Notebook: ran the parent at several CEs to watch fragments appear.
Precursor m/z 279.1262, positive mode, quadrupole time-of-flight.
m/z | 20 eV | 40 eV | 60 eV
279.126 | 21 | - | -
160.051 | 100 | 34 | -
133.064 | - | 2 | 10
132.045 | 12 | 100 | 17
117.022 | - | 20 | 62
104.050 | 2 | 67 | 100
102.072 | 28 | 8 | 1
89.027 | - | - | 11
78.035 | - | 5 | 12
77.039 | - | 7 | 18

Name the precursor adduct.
[M+H]+
Interpreted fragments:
102.072 C5H9FN+
Empirical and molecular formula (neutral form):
C13H15FN4O2
Which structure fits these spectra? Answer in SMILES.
Cn1nnc2cc(C(=O)N3CC(F)CC3CO)ccc21
